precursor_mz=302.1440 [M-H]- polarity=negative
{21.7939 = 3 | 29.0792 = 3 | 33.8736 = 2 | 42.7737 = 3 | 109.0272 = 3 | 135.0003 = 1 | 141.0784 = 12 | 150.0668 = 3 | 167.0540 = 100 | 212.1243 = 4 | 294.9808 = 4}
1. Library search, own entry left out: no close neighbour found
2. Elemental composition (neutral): C12H19F2N5O2
3. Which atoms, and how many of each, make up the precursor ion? C12H18F2N5O2-
4. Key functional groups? methoxy; urea; piperidine
5. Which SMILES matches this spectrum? COCc1nnc(CNC(=O)N2CCC(F)(F)CC2C)[nH]1
6. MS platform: Bruker timsTOF Pro 2
7. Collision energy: stepped 20/40/60 eV
8. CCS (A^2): 193.0
